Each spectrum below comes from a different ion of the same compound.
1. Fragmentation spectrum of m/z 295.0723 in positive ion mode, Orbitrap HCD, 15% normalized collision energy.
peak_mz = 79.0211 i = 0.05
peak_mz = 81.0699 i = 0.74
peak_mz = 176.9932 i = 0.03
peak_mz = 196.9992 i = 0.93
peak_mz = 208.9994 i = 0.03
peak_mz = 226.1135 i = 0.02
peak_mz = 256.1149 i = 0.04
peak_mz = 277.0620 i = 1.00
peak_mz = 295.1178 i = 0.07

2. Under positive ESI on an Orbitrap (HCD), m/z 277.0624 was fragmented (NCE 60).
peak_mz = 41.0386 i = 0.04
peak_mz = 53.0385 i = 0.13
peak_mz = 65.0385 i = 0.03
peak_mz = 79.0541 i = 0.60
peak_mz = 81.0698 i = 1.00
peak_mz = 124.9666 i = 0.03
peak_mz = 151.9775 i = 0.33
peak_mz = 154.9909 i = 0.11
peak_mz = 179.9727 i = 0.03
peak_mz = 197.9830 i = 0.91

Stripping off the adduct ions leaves 294.0650 from 295.0723 as [M+H]+; 294.0657 from 277.0624 as [M+H-H2O]+.
Question: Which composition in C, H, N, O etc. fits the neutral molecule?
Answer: C11H13F3N2O2S
Question: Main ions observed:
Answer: from the [M+H-H2O]+ precursor, 151.9775 C4HF3NS+; 81.0698 C6H9+; 79.0541 C6H7+; 53.0385 C4H5+; 41.0386 C3H5+
Question: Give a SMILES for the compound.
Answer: O=C(NCC1(O)CCCC1)c1ncsc1C(F)(F)F
